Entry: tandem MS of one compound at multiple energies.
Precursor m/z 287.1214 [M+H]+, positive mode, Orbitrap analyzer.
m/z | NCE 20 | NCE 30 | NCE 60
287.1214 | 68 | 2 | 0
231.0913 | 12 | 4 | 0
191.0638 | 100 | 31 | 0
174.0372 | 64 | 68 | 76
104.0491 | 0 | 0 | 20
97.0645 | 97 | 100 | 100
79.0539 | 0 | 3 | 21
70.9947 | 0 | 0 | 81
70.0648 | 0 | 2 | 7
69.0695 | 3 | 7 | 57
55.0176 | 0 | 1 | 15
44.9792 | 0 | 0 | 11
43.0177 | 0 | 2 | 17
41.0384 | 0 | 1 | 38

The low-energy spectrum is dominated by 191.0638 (C10H11N2S+), the high-energy spectrum by 97.0645 (C6H9O+).
{"formula": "C16H18N2OS", "smiles": "CC1(C)CC1C(=O)NCc1csc(-c2ccccc2)n1"}
